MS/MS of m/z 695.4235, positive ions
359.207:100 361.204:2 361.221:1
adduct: [2M+Na]+
formula: C17H28N4O3
instrument: Bruker timsTOF Pro 2
collision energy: 20 eV
ccs: 252.2
